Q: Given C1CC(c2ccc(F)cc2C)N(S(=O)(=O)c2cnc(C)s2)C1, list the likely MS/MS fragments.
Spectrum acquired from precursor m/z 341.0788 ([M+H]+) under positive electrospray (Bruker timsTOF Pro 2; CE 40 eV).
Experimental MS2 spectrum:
[163.092, 100.0];
[123.061, 77.4];
[178.995, 72.7];
[161.968, 68.9];
[148.069, 42.9];
[135.061, 42.9];
[98.007, 39.5];
[99.014, 28.1];
[100.022, 19.9];
[143.086, 14.9];
[190.995, 14.9];
[109.046, 14.4];
[161.077, 14.4];
[128.063, 11.2];
[147.061, 7.6];
[178.104, 6.2];
[115.055, 5.7];
[341.080, 5.2];
[146.053, 5.0];
[133.045, 4.4]
